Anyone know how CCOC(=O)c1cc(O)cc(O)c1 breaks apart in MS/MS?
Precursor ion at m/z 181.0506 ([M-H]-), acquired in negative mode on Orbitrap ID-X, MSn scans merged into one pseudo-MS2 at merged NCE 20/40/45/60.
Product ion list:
major	181.050 [C9H9O4-]
moderate	41.003 [C2HO-] / 65.039 [C5H5-] / 67.019 / 96.022 / 108.021 [C6H4O2-] / 109.029 [C6H5O2-] / 111.009 / 153.019 [C7H5O4-]
minor	124.016 [C6H4O3-] / 152.011 [C7H4O4-]
